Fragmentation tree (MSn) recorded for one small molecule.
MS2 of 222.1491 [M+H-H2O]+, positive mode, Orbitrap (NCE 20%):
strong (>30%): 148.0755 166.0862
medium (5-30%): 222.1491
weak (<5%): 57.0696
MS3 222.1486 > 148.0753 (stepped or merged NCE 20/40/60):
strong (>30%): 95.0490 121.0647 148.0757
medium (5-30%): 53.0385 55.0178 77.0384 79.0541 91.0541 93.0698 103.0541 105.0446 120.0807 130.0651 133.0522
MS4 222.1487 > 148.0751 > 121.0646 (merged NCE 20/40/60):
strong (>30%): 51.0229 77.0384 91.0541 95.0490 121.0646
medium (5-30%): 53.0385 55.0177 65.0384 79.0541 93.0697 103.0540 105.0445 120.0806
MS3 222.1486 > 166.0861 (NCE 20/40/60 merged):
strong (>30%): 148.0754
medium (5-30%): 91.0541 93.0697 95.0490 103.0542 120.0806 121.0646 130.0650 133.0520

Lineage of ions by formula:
C13H20NO2+ -(C4H10O)-> C9H10NO+ -(CHN)-> C8H9O+
C13H20NO2+ -(C4H8)-> C9H12NO2+
Formula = C13H21NO3
Smiles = CC(C)(C)NCC(O)c1ccc(O)c(CO)c1
Name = Salbutamol
